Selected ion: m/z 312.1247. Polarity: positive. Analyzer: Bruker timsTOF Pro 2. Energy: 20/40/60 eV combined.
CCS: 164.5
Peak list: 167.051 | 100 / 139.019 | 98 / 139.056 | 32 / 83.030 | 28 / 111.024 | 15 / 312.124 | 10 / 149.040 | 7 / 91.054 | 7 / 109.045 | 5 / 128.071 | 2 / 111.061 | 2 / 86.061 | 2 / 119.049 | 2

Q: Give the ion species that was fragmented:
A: [M+H]+
Q: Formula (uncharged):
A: C15H18FNO5
Q: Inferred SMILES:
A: CCOc1c(F)cccc1C(=O)N1CCOC(CC(=O)O)C1
